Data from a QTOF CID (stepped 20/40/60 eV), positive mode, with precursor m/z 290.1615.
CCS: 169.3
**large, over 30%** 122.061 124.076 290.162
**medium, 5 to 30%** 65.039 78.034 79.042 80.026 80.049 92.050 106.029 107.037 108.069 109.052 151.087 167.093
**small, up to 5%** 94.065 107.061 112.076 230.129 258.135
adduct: [M+H]+
formula: C14H19N5O2
smiles: COc1cncc(CN2CC(OC)C(c3c[nH]nn3)C2)c1
name: 3-methoxy-5-{[(3S,4S)-3-methoxy-4-(1H-1,2,3-triazol-4-yl)pyrrolidin-1-yl]methyl}pyridine
